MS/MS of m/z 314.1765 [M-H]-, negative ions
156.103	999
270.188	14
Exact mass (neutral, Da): 315.1834
Candidate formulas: C11H27ClFN5O2 (+0.1 ppm), C19H25NO3 (+1.1 ppm), C13H26N5O2P (+4.3 ppm), C12H22FN7O2 (+5.9 ppm), C17H24F3NO (+8.8 ppm); 18 CHNOPSFCl formulas within 10 ppm
Which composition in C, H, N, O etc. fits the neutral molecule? C19H25NO3
Which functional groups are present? carboxylic acid; amide; benzene ring; piperidine
Output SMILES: c1cccc2c1C(C(=O)N1CCCC(CCC(=O)O)C1)CCC2
MS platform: Bruker timsTOF Pro 2
CE: 40 eV
Collision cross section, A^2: 179.2
